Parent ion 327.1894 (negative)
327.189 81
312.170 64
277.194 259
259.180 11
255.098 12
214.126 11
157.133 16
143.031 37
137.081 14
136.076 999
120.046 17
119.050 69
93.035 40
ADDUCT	[M-H]-
NEUTRAL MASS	328.1962
FORMULA	C17H26F2N2O2
FRAGMENTS	277.194 C16H25N2O2-; 136.076 C8H10NO-; 119.050 C8H7O-
RDBE	5
SMILES	N(C(=O)C(CC(C)(C)C)NC)C(C)c1cccc(OC(F)F)c1
INSTRUMENT	Bruker timsTOF Pro 2
COLLISION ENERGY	40 eV
CCS	179.0
